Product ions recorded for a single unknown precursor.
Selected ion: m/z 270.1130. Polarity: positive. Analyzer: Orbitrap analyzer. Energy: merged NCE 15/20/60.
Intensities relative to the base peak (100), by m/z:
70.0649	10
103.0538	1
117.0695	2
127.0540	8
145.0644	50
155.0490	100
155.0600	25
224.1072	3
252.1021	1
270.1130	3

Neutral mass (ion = [M+H]+): 270.1130 - 1.0073 = 269.1057 Da.
Candidates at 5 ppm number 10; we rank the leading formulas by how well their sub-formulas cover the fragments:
C7H17FN5O3P +1.6 ppm, 87%
C16H15NO3 +2.0 ppm, 87%
C8H17ClFN5O2 +0.9 ppm, 83%
Fragment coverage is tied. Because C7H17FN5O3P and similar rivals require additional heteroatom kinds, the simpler C16H15NO3 is chosen (+2.0 ppm; RDBE 10).
Fragment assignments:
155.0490 C11H7O+, loss of C5H9NO2
127.0540 C10H7+, loss of C6H9NO3
70.0649 C4H8N+, loss of C12H8O3
Which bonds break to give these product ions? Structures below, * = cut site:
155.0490 *C(=O)c1ccc2ccccc2c1
127.0540 *c1ccc2ccccc2c1
70.0649 *NC1(*)CCC1
This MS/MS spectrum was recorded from O=C(NC1(C(=O)O)CCC1)c1ccc2ccccc2c1, which has the formula C16H15NO3.
